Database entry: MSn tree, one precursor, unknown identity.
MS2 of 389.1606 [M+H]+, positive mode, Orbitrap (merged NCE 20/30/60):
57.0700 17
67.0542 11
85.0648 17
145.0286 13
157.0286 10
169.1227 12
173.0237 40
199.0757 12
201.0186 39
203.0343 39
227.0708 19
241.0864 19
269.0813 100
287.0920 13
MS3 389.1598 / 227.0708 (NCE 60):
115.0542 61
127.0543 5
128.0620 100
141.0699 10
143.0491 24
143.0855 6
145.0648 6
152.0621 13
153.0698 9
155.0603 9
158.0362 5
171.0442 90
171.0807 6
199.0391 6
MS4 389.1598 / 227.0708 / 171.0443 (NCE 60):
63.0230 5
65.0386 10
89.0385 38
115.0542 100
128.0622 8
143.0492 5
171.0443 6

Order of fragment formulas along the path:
C21H25O7+, minus C7H14O4 gives C14H11O3+, minus C3H4O gives C11H7O2+
formula: C21H24O7
class: Phenylpropanoids and polyketides > Coumarins and derivatives > Furanocoumarins
name: Heraclenol 2'-O-isovalerate
smiles: CC(C)CC(=O)OC(COc1c2occc2cc2ccc(=O)oc12)C(C)(C)O
